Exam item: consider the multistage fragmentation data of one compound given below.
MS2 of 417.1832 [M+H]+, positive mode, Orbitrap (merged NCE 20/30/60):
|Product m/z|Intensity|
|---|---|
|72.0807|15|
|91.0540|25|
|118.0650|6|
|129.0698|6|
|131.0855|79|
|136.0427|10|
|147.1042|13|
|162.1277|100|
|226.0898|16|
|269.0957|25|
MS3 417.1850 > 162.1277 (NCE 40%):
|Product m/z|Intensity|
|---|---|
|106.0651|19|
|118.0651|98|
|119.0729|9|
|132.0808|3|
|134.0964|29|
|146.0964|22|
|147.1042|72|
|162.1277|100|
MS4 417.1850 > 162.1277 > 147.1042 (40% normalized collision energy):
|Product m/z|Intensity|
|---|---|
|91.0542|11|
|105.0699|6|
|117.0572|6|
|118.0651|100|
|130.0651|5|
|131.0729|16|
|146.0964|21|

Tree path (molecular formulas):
C22H29N2O4S+ -(C11H13NO4S)-> C11H16N+ -(CH3)-> C10H13N+
- Determine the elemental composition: C22H28N2O4S
- SMILES: CCN(CC)S(=O)(=O)c1ccc(CNC(=O)C2(O)CCc3ccccc3C2)cc1
